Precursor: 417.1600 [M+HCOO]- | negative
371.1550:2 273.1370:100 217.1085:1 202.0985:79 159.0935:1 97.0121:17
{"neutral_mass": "372.1620", "candidate_formulas": "C19H24N4O2S (-0.5 ppm), C20H25N2O3P (+4.1 ppm), C16H34ClO3PS (-9.9 ppm); 82 CHNOPSFCl formulas within 10 ppm", "formula": "C19H24N4O2S", "smiles": "CCNC(=O)c1ccc(N2CCC(NC(=O)c3ccc(C)s3)CC2)nc1", "instrument": "Bruker timsTOF Pro 2", "collision_energy": "40 eV", "ccs": "203.8"}
